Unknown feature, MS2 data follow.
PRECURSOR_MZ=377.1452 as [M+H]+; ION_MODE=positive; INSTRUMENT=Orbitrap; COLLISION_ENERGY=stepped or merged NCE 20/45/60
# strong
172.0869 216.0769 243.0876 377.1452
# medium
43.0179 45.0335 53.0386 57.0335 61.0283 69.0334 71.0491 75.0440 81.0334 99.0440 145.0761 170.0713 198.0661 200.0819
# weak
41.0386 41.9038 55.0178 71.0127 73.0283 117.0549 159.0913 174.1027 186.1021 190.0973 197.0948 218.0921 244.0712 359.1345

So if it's [M+H]+, the molecule itself is 377.1452 - 1.0073 = 376.1379 Da.
There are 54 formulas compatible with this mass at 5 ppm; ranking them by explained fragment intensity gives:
C17H20N4O6 -1.0 ppm, 100%
C18H21FN4O2S +2.7 ppm, 99%
C9H23F2N8O2PS +2.4 ppm, 96%
The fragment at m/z 117.0549 argues against C18H21FN4O2S, since only C17H20N4O6 gives a fit, namely C5H9O3+.
Fragment-based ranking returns C17H20N4O6; error = -1.0 ppm, RDBE = 10.
Annotated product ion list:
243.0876 C12H11N4O2+, loss of C5H10O4
99.0440 C5H7O2+, loss of C12H14N4O4
81.0334 C5H5O+, loss of C12H16N4O5
71.0491 C4H7O+, loss of C13H14N4O5
69.0334 C4H5O+, loss of C13H16N4O5
61.0283 C2H5O2+, loss of C15H16N4O4
57.0335 C3H5O+, loss of C14H16N4O5
45.0335 C2H5O+, loss of C15H16N4O5
43.0179 C2H3O+, loss of C15H18N4O5
Answer: riboflavin; C17H20N4O6; Cc1cc2nc3c(=O)[nH]c(=O)nc-3n(CC(O)C(O)C(O)CO)c2cc1C
To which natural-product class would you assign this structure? Alkaloids > Pseudoalkaloids > pteridine alkaloids
